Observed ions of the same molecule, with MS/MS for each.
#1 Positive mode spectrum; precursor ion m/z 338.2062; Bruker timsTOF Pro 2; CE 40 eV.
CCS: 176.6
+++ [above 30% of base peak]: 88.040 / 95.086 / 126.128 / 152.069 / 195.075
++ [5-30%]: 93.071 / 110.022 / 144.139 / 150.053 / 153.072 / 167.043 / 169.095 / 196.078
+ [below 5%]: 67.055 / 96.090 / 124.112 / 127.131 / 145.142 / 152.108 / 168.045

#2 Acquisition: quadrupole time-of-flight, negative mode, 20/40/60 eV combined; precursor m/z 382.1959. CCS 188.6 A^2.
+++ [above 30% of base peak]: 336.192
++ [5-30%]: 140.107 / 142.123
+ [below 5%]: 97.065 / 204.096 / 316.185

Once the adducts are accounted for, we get 337.1989 from 338.2062 as [M+H]+, 337.1977 from 382.1959 as [M+HCOO]-.
Q: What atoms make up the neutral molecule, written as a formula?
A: C15H26F3N3O2
Q: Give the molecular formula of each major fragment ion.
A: from the [M+HCOO]- precursor, 336.192 C15H25F3N3O2-, 316.185 C15H24F2N3O2-, 142.123 C8H16NO-, 140.107 C8H14NO-
Q: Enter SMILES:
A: CN(CC1CCCCC1O)C(=O)NC1CCN(CC(F)(F)F)C1
Q: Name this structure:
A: 1-[(2-hydroxycyclohexyl)methyl]-1-methyl-3-[1-(2,2,2-trifluoroethyl)pyrrolidin-3-yl]urea
